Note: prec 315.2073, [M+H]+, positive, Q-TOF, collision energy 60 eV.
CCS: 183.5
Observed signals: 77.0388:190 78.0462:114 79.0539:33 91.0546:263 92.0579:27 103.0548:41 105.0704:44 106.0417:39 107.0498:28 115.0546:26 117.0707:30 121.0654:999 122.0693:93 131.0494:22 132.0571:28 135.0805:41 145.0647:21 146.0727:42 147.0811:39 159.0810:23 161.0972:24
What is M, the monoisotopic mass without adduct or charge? 314.1994. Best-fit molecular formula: C19H26N2O2. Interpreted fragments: 121.0654 C8H9O+; 105.0704 C8H9+; 91.0546 C7H7+; 78.0462 C6H6+; 77.0388 C6H5+. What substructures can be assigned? amide, methoxy, nitrile, benzene ring, piperidine. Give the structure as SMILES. COc1ccc(CCC2CCN(C(=O)C(C)(C)C#N)CC2)cc1. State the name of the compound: 3-{4-[2-(4-methoxyphenyl)ethyl]piperidin-1-yl}-2,2-dimethyl-3-oxopropanenitrile.
